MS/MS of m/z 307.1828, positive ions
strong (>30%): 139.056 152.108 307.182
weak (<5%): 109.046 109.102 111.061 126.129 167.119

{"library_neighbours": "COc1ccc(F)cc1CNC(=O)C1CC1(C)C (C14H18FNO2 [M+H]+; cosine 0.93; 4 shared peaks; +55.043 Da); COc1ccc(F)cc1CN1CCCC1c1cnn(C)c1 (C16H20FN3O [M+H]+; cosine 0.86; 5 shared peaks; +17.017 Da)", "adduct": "[M+H]+", "neutral_mass": "306.1744", "candidate_formulas": "C17H23FN2O2 (+3.8 ppm), C10H20F2N8O (+8.9 ppm), C15H31O2PS (-8.9 ppm); 21 CHNOPSFCl formulas within 10 ppm", "formula": "C17H23FN2O2", "precursor_ion": "C17H24FN2O2+", "smiles": "C1CN(C(=O)NCc2cc(F)ccc2OC)CCC12CCC2", "instrument": "Bruker timsTOF Pro 2", "collision_energy": "20 eV"}
